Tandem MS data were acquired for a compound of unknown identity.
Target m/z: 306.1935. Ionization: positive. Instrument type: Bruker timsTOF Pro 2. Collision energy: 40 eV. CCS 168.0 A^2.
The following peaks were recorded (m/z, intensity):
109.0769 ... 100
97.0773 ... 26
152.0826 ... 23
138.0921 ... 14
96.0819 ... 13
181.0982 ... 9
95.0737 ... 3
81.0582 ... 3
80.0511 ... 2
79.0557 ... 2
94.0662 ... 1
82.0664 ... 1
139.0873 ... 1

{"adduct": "[M+H]+", "neutral_mass": "305.1852", "precursor_ion": "C15H24N5O2+", "fragments": "181.0982 C9H13N2O2+, 152.0826 C7H10N3O+, 138.0921 C8H12NO+, 109.0769 C6H9N2+, 97.0773 C5H9N2+, 96.0819 C6H10N+", "formula": "C15H23N5O2", "rdbe": "7", "groups": "urea, pyrazole", "smiles": "CCC(NC(=O)NCc1c(C)n[nH]c1C)c1c(C)noc1C"}
